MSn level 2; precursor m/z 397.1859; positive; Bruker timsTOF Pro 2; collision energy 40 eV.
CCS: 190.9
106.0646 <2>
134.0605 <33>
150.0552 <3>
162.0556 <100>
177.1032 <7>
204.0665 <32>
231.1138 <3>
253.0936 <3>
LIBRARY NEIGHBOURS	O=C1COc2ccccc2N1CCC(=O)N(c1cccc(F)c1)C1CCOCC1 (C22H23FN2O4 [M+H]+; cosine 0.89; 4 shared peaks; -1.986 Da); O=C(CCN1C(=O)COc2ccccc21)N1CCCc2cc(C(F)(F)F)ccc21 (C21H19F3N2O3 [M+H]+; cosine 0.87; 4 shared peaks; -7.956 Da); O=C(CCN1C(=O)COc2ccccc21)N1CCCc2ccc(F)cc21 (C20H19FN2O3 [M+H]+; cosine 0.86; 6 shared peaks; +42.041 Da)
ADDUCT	[M+NH4]+
NEUTRAL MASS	379.1532
FORMULA	C21H21N3O4
FRAGMENTS	204.0665 C11H10NO3+, 162.0556 C9H8NO2+, 134.0605 C8H8NO+
GROUPS	amide; lactam; benzene ring
SMILES	O=C(CCN1C(=O)COc2ccccc21)Nc1cccc(N2CCCC2=O)c1
